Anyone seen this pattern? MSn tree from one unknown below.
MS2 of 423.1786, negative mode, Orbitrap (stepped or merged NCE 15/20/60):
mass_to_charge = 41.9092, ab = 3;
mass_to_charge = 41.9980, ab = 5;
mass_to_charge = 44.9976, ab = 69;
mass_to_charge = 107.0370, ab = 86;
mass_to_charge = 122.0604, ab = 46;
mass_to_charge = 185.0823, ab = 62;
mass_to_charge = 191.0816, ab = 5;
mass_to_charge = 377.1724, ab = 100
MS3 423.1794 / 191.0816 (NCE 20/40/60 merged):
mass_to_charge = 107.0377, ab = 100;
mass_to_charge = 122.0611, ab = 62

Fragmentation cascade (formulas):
C21H23N6O4-, minus C11H12N4O2 gives C10H11N2O2-
- Which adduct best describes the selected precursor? [M+HCOO]-
- Molecular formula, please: C20H22N6O2
- Annotated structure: COc1ccccc1NC(=O)NCCn1nc(-c2cnccn2)cc1C1CC1
